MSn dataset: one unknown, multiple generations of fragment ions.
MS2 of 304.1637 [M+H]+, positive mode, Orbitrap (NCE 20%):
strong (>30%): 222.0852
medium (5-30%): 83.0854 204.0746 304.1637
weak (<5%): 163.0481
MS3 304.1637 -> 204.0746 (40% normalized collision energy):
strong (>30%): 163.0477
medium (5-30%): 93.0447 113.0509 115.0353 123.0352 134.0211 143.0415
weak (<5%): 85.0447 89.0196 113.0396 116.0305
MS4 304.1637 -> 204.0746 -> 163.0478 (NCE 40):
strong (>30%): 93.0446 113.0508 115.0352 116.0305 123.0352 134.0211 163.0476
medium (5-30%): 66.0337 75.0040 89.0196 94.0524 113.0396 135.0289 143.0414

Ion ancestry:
C14H21F3N3O+ -(C6H12O)-> C8H9F3N3+ -(C2H3N)-> C6H6F3N2+
{"formula": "C14H20F3N3O", "smiles": "Cc1cc(C(F)(F)F)nn1CC(=O)N(C)C1CCCCC1"}
